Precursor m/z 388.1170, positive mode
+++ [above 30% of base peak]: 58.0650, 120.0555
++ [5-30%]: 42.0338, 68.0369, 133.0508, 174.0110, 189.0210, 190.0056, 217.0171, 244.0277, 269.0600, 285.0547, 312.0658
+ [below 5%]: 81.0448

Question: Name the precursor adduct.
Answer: [M+H]+
Question: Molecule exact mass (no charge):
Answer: 387.1098
Question: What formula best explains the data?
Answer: C18H18ClN5O3
Question: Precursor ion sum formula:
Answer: C18H19ClN5O3+
Question: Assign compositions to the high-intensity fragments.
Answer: 312.0658 C15H11ClN5O+, 285.0547 C14H10ClN4O+, 217.0171 C11H6ClN2O+, 190.0056 C10H5ClNO+, 189.0210 C10H6ClN2+, 68.0369 C3H4N2+, 58.0650 C3H8N+, 42.0338 C2H4N+
Question: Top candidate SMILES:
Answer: CC(CO)NC(=O)c1cc(-c2ccc(Cl)cc2)nn(-c2cnn(C)c2)c1=O
Question: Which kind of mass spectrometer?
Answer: Orbitrap ID-X
Question: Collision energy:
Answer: NCE 60
